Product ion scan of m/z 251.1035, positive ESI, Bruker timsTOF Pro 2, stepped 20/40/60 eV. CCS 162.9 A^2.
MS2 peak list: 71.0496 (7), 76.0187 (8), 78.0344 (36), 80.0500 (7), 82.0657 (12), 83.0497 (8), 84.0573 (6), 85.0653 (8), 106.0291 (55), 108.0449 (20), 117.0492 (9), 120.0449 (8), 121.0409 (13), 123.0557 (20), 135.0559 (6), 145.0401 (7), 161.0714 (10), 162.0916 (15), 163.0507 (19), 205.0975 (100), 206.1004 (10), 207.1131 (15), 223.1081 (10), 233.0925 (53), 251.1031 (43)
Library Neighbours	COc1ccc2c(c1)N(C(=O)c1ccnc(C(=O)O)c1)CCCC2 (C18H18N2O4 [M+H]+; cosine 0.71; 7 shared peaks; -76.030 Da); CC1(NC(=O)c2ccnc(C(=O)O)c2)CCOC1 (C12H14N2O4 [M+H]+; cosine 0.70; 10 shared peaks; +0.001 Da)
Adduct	[M+H]+
Neutral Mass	250.0954
Formula	C12H14N2O4
Precursor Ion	C12H15N2O4+
Smiles	O=C(NCC1CCCO1)c1ccnc(C(=O)O)c1
